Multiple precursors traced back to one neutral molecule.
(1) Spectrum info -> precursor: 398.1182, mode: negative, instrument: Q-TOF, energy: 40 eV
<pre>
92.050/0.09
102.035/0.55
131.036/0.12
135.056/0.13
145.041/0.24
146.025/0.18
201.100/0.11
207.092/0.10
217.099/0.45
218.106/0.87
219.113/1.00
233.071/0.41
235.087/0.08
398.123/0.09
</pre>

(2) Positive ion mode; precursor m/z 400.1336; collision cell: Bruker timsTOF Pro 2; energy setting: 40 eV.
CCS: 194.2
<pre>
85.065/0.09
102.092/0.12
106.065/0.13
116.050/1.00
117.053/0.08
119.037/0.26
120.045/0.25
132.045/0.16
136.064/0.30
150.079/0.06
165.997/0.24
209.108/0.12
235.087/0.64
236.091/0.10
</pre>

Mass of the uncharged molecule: 399.1255 from 398.1182 as [M-H]-, 399.1263 from 400.1336 as [M+H]+.
- State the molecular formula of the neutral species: C20H21N3O4S
- Major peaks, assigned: from the [M+H]+ precursor, 165.997 C7H4NO2S+; 136.064 C7H8N2O+; 120.045 C7H6NO+; 119.037 C7H5NO+; 116.050 C8H6N+
- Structural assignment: N#Cc1ccc(CS(=O)(=O)Nc2ccccc2C(=O)NCC2CCCO2)cc1
- Molecule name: 2-[(4-cyanophenyl)methanesulfonamido]-N-[(oxolan-2-yl)methyl]benzamide
